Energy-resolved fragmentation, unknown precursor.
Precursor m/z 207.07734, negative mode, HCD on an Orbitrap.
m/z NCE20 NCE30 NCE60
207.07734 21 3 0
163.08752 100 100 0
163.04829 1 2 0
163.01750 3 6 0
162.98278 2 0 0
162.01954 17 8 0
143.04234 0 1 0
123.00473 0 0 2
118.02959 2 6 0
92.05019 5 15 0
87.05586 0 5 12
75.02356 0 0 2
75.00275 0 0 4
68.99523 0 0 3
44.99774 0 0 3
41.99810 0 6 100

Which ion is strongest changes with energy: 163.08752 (C9H11N2O-) at the low end, 41.99810 (CNO-) at the high end.
Question: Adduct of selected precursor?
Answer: [M-H]-
Question: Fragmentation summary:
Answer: 163.08752 C9H11N2O-, 162.01954 C8H4NO3-, 92.05019 C6H6N-, 87.05586 C3H7N2O-, 41.99810 CNO-
Question: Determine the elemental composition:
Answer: C10H12N2O3
Question: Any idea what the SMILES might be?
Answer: N(C(=O)N(C)C)c1cccc(C(=O)O)c1
